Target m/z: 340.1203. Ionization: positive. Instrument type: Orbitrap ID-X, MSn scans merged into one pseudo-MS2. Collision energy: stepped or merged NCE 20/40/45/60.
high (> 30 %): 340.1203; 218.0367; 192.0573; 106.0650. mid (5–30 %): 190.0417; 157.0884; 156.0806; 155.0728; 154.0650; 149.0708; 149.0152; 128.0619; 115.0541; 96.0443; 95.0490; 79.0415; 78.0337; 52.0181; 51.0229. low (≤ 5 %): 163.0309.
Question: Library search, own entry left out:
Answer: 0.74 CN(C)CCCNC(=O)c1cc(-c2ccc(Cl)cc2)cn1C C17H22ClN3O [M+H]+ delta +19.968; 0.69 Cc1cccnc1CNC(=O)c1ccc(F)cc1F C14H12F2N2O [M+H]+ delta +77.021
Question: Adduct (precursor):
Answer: [M+H]+
Question: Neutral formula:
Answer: C19H18ClN3O
Question: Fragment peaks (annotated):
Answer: 218.0367 C12H9ClNO+; 192.0573 C11H11ClN+; 190.0417 C11H9ClN+; 157.0884 C11H11N+; 156.0806 C11H10N+; 154.0650 C11H8N+; 149.0708 C8H9N2O+; 106.0650 C7H8N+
Question: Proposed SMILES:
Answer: CC(NC(=O)c1cc(-c2ccc(Cl)cc2)cn1C)c1cccnc1
Question: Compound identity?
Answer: 4-(4-CHLOROPHENYL)-1-METHYL-N-[1-(PYRIDIN-3-YL)ETHYL]-1H-PYRROLE-2-CARBOXAMIDE
